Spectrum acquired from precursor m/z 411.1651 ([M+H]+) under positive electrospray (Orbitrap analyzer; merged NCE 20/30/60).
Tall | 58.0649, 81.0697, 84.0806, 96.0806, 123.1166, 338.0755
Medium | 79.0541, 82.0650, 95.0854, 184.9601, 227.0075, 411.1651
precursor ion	C20H32BrN2O2+
formula	C20H31BrN2O2
rdbe	6
groups	amide; secondary amine; benzene ring; piperidine; aryl bromide
smiles	CC(C)c1ccc(OCC(=O)NC2CC(C)(C)NC(C)(C)C2)c(Br)c1
